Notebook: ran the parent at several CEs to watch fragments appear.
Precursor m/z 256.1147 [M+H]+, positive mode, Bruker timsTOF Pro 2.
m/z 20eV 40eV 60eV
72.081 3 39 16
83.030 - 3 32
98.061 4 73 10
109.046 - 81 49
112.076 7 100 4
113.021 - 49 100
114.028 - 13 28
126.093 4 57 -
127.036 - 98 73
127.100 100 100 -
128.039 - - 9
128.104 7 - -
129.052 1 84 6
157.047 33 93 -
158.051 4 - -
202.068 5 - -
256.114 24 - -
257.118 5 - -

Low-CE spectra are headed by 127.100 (C7H13NO+); high-CE spectra are headed by 113.021 (C6H3F2+).
Give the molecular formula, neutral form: C13H15F2NO2
Assigned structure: C(=O)(NCC1CC1)C(C)Oc1ccc(F)c(F)c1
Name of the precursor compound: N-(cyclopropylmethyl)-2-(3,4-difluorophenoxy)propanamide
